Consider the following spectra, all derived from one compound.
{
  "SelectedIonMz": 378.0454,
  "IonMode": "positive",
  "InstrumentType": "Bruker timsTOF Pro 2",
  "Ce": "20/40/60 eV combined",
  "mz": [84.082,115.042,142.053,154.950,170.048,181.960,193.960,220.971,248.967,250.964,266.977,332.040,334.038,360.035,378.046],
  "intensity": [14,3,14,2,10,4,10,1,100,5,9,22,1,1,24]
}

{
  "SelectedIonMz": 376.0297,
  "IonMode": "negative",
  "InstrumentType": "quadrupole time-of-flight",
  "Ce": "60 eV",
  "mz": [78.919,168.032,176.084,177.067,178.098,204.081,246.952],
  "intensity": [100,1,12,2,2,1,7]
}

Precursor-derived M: 377.0381 from 378.0454 as [M+H]+, 377.0370 from 376.0297 as [M-H]-.
1. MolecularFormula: C16H16BrN3O3
2. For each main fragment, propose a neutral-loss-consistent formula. from the [M-H]- precursor, 246.952 C10H4BrN2O-, 176.084 C9H10N3O-, 78.919 Br-
3. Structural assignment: O=C(O)C1CCCCN1C(=O)c1cn(-c2ccc(Br)cc2)cn1
